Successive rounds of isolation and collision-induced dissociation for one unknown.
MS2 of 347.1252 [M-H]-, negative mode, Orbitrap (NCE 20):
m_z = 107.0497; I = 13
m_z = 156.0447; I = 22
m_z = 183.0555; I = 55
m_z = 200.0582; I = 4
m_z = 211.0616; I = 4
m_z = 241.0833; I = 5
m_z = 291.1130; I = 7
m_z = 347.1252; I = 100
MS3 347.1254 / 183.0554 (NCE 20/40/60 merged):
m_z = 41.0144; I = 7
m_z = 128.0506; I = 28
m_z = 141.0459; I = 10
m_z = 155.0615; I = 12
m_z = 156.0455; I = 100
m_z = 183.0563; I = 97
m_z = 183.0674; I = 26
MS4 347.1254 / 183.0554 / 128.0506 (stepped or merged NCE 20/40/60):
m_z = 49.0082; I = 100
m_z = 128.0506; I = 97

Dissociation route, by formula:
C18H15N6O2-, minus C7H8N4O gives C11H7N2O-, minus C2HNO gives C9H6N-
- Neutral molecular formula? C18H16N6O2
- Enter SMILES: CC1=C(C(=O)OCc2ccccc2)C(c2ccccn2)n2nnnc2N1
